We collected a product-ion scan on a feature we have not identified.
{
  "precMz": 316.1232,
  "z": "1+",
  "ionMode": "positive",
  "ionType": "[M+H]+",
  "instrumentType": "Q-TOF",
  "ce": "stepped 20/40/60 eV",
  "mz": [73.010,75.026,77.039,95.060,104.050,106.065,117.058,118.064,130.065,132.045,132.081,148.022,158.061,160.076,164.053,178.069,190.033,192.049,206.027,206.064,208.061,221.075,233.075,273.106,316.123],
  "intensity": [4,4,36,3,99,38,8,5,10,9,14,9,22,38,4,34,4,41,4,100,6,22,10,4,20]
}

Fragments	206.064 C11H12NOS+, 192.049 C10H10NOS+, 104.050 C7H6N+
Formula	C15H17N5OS
Groups	lactam; thioether; benzene ring
Name	3-{[(1-cyclopropyl-1H-1,2,3,4-tetrazol-5-yl)methyl]sulfanyl}-1-phenylpyrrolidin-2-one
Smiles	C1CC1n1nnnc1CSC1CCN(c2ccccc2)C1=O
